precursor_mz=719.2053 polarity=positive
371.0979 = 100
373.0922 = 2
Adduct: [2M+Na]+. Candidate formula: C16H20N4OS2. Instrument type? Bruker timsTOF Pro 2. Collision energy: 20 eV. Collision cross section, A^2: 252.1.
